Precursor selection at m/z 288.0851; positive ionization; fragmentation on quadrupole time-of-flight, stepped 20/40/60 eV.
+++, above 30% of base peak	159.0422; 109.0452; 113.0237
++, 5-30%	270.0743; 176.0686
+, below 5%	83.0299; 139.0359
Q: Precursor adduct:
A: [M+H]+
Q: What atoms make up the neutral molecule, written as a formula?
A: C13H12F3NO3
Q: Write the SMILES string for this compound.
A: O=C(O)C1CC1C(=O)NC(c1ccccc1)C(F)(F)F
Q: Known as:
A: 2-[(2,2,2-trifluoro-1-phenylethyl)carbamoyl]cyclopropane-1-carboxylic acid
